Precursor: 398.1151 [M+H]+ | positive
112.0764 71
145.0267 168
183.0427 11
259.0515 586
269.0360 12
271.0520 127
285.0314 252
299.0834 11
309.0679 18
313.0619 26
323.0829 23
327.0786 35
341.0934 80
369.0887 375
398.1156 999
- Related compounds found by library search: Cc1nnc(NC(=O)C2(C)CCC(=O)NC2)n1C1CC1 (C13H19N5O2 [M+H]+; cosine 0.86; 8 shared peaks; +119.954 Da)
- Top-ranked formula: C18H18F3N3O2S
- Structure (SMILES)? Cc1nc(NC(=O)C2(C)CCC(=O)NC2)sc1Cc1ccc(F)c(F)c1F
- Which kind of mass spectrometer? Bruker timsTOF Pro 2
- Which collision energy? 20/40/60 eV combined
- Collision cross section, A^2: 192.8
